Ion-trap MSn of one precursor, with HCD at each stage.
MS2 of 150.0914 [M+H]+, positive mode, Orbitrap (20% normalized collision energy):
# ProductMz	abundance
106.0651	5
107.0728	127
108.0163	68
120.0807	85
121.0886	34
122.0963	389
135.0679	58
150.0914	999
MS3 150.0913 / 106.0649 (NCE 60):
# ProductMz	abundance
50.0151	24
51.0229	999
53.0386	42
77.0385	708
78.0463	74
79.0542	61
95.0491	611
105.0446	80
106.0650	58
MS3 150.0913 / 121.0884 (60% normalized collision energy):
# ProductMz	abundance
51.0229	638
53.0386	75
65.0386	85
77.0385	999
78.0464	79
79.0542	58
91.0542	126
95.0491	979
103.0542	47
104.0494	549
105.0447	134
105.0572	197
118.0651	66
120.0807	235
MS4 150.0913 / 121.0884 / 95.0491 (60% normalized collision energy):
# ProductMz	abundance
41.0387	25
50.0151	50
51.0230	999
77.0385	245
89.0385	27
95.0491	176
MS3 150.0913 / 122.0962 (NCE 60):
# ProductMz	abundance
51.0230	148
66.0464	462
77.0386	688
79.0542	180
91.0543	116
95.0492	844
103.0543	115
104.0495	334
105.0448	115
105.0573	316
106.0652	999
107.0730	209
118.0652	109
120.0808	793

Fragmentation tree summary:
C9H12NO+, minus C2H4O gives C7H8N+
C9H12NO+, minus CHO gives C8H11N+
C9H12NO+, minus CO gives C8H12N+
Q: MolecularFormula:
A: C9H11NO
Q: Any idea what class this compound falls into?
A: Benzoyl derivatives
Q: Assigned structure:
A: CN(C)c1ccc(C=O)cc1
Q: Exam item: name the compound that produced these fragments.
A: 4-(DIMETHYLAMINO)BENZALDEHYDE
